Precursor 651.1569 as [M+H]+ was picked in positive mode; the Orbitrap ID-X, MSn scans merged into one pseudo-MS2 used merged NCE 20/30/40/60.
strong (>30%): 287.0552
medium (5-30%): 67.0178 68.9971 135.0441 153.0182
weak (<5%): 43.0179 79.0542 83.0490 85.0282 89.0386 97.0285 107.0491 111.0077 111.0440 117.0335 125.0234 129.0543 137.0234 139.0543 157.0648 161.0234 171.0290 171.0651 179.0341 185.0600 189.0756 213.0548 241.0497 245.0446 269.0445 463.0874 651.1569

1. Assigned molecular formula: C29H30O17
2. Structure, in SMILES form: CC(=O)OC1C(O)C(C)OC(OC2C(Oc3cc(O)c4c(=O)cc(-c5ccc(O)c(O)c5)oc4c3)OC(C(=O)O)C(O)C2O)C1O
